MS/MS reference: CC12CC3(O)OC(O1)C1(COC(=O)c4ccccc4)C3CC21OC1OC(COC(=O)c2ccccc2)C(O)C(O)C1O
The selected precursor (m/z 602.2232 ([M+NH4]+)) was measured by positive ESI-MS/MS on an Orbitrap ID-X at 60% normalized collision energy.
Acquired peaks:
105.0331 (999), 81.0331 (187), 151.0750 (147), 69.0332 (96), 79.0538 (95), 95.0487 (93), 105.0694 (90), 97.0279 (79), 85.0280 (75), 123.0436 (74), 109.0280 (63), 81.0695 (58)
